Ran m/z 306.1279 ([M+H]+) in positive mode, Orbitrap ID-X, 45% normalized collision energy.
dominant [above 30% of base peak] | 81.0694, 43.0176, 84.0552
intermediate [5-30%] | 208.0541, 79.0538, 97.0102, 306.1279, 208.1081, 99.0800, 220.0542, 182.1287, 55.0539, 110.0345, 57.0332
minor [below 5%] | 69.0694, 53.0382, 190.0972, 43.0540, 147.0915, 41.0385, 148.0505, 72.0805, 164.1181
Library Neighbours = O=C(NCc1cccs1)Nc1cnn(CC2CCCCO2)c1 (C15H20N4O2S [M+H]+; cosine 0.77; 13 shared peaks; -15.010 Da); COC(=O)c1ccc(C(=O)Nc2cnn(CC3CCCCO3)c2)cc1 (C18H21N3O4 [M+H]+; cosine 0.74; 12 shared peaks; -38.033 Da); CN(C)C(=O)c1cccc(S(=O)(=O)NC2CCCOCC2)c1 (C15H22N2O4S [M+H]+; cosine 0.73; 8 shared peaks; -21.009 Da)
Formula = C15H19N3O2S
Precursor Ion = C15H20N3O2S+
Fragments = 84.0552 C3H6N3+, 81.0694 C6H9+, 43.0176 C2H3O+
Smiles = n1cc(NC(=O)Cc2ccsc2)cn1CC1CCCCO1
